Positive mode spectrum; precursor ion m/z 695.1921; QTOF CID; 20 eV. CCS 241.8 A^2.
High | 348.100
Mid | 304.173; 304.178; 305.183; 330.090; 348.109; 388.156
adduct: [2M+H]+
formula: C16H14FN3O5
fragments: 348.100 C16H15FN3O5+
